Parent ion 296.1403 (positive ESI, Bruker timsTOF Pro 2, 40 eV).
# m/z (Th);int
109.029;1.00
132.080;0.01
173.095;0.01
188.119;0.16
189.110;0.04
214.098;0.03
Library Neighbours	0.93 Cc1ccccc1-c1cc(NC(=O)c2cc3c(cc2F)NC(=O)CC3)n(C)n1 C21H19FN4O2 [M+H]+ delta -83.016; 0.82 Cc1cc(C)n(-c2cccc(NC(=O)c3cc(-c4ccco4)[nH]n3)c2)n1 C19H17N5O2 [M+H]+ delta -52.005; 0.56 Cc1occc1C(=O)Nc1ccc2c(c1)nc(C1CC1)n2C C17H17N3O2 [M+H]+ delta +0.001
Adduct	[M+H]+
Formula	C17H17N3O2
Fragments	214.098 C12H12N3O+, 188.119 C11H14N3+, 109.029 C6H5O2+
Rdbe	11
Smiles	Cc1ccccc1-c1cc(NC(=O)c2ccoc2C)n(C)n1
